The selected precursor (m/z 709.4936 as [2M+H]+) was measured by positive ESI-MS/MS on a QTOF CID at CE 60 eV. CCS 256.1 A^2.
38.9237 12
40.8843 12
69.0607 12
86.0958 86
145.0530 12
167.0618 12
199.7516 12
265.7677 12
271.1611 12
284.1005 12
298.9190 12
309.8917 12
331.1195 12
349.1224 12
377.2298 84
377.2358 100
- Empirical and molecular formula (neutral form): C21H30N4O
- Product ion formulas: 86.0958 C5H12N+
- What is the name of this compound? N-[1-(6-methylpyridazin-3-yl)piperidin-3-yl]adamantane-2-carboxamide
- Structural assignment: Cc1ccc(N2CCCC(NC(=O)C3C4CC5CC(C4)CC3C5)C2)nn1
